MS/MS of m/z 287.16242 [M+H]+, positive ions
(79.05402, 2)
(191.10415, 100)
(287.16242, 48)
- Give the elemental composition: C14H18N6O
- What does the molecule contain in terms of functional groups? alcohol, imidazole, pyrimidine
- Name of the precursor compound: abacavir
- Top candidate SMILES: Nc1nc(NC2CC2)c2ncn(C3C=CC(CO)C3)c2n1
- MS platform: Orbitrap ID-X
- Which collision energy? NCE 20
